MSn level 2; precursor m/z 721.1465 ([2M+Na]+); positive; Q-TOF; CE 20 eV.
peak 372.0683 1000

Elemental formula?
C17H16FNO4S
